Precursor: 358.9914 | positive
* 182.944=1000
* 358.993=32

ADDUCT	[M+H]+
FORMULA	C17H11BrO4
FRAGMENTS	182.944 C7H4BrO+
SMILES	O=C(Oc1ccc2oc(=O)cc(C)c2c1)c1ccccc1Br
INSTRUMENT	Orbitrap ID-X
COLLISION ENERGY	NCE 30%
